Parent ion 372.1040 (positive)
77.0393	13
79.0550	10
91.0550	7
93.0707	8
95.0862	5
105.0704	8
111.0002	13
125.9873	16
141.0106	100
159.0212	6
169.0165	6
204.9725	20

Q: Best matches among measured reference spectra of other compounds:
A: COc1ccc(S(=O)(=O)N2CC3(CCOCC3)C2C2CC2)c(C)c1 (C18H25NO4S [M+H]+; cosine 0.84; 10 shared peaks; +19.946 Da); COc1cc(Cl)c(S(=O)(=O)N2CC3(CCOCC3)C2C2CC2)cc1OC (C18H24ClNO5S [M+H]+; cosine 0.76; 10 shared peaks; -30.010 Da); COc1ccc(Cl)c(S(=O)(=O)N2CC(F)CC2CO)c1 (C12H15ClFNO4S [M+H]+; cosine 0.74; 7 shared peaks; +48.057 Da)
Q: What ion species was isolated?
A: [M+H]+
Q: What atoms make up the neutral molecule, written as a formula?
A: C17H22ClNO4S
Q: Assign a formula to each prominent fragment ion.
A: 204.9725 C7H6ClO3S+; 141.0106 C7H6ClO+; 111.0002 C6H4Cl+; 105.0704 C8H9+; 93.0707 C7H9+; 91.0550 C7H7+; 79.0550 C6H7+; 77.0393 C6H5+
Q: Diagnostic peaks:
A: 77.0393 = phenyl
Q: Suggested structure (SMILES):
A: COc1ccc(Cl)c(S(=O)(=O)N2CC3(CCOCC3)C2C2CC2)c1
Q: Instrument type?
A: Bruker timsTOF Pro 2
Q: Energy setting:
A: 40 eV
Q: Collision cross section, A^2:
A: 181.0
